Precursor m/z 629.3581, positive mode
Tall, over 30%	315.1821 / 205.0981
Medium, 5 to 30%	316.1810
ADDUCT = [2M+H]+
FORMULA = C17H22N4O2
SMILES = Cc1nn(C)c(C)c1C1CCCN1C(=O)c1cc(C2CC2)on1
NAME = 5-cyclopropyl-3-[2-(1,3,5-trimethyl-1H-pyrazol-4-yl)pyrrolidine-1-carbonyl]-1,2-oxazole
INSTRUMENT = Bruker timsTOF Pro 2
COLLISION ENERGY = 20 eV
CCS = 254.8
